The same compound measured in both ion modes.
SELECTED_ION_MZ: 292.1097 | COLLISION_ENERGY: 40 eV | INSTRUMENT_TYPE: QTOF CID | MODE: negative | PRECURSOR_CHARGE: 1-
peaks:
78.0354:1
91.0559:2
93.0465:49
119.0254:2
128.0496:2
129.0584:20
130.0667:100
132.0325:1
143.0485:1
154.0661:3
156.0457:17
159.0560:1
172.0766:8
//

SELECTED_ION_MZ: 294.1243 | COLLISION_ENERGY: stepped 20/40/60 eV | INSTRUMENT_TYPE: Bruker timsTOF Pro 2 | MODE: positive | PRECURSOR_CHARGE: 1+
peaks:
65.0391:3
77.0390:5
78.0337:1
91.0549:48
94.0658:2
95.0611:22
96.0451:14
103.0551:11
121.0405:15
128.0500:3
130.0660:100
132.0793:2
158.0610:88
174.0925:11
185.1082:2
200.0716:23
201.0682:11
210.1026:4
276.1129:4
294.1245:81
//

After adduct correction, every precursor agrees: 293.1170 from 292.1097 as [M-H]-, 293.1170 from 294.1243 as [M+H]+.
FORMULA	C17H15N3O2
FRAGMENTS	from the [M+H]+ precursor, 200.0716 C12H10NO2+; 158.0610 C10H8NO+; 130.0660 C9H8N+; 95.0611 C5H7N2+; 91.0549 C7H7+
SMILES	Cc1ccccc1-c1noc(C)c1C(=O)Nc1ccncc1
